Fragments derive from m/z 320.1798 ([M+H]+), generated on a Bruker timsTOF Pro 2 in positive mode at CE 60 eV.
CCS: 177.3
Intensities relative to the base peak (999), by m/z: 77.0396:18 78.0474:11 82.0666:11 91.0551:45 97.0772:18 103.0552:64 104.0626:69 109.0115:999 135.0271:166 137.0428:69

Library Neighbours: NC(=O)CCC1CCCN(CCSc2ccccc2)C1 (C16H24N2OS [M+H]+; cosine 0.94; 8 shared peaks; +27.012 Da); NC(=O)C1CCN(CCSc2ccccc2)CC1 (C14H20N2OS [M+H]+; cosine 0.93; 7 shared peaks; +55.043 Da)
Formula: C17H25N3OS
Fragments: 137.0428 C8H9S+, 135.0271 C8H7S+, 109.0115 C6H5S+
Groups: amide, tertiary amine, thioether, benzene ring, piperazine
Smiles: O=C(CN1CCN(CCSc2ccccc2)CC1)NC1CC1
